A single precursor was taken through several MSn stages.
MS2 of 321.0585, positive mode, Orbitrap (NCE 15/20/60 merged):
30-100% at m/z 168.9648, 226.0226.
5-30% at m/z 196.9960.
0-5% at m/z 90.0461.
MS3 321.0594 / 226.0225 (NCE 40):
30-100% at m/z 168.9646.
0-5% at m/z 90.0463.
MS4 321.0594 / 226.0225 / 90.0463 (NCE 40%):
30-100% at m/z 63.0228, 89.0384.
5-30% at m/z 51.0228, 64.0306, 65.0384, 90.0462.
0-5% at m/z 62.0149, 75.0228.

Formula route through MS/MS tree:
C15H18BrN2O+, minus C5H5NO gives C10H13BrN+, minus C3H7BrN gives C7H6+
adduct	[M+H]+
formula	C15H17BrN2O
smiles	CC(CNCc1ccc(Br)cc1)Oc1ccccn1
name	N-(4-bromobenzyl)-2-(pyridin-2-yloxy)propan-1-amine
